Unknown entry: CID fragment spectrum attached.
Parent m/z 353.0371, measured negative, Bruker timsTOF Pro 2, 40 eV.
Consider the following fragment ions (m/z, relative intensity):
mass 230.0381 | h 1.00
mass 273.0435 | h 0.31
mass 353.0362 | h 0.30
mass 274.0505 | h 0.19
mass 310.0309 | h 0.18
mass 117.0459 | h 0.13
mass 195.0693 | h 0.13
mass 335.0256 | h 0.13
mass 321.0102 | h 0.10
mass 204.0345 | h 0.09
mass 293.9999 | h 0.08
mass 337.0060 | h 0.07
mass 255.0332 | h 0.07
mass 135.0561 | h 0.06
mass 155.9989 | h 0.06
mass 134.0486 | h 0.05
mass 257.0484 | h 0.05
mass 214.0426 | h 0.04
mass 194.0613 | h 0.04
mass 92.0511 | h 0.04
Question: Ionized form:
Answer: [M-H]-
Question: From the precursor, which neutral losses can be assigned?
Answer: H2O (water) to 335.0256, CH4O (methanol) to 321.0102, CHNO (isocyanic acid) to 310.0309
Question: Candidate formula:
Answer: C15H15ClN2O4S
Question: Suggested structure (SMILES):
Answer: O=S(=O)(Nc1ccccc1C(N)=O)c1cc(Cl)c(C)cc1OC
